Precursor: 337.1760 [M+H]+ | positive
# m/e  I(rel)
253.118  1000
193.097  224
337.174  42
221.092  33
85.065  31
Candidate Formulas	C17H24N2O5 (+0.6 ppm), C20H23F3O (-4.1 ppm), C15H29O6P (-4.3 ppm), C16H29ClO5 (-4.8 ppm); 21 CHNOPSFCl formulas within 5 ppm
Formula	C17H24N2O5
Precursor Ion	C17H25N2O5+
Smiles	CC(C)C(NC(=O)c1ccnc(OC2CCOCC2)c1)C(=O)OC
Instrument	Orbitrap ID-X
Collision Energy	NCE 20
